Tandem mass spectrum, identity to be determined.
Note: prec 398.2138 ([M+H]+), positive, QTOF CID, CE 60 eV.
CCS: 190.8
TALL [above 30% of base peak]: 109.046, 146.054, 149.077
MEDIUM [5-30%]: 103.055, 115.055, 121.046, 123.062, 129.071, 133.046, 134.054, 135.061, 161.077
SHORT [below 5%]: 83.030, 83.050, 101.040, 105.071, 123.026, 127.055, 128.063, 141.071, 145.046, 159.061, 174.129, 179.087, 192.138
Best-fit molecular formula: C24H28FNO3
Candidate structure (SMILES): O=C(N1CCC(c2ccccc2)C(CO)C1)C1(c2cccc(F)c2)CCOCC1
